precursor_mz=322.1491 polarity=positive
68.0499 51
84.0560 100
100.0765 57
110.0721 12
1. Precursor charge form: [M+H]+
2. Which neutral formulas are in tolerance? C14H22ClF2N3O (-0.4 ppm), C12H18F3N5O2 (+1.8 ppm), C10H23N7OS2 (+4.0 ppm), C10H17F6N5 (+9.4 ppm), C11H20FN5O5 (-9.4 ppm); 30 CHNOPSFCl formulas within 10 ppm
3. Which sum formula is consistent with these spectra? C12H18F3N5O2
4. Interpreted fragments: 100.0765 C5H10NO+; 84.0560 C3H6N3+; 68.0499 C4H6N+
5. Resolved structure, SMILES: COC1CC(c2nncn2C)N(C(=O)NC(C)C(F)(F)F)C1
6. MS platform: Bruker timsTOF Pro 2
7. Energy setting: 40 eV
8. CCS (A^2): 170.0
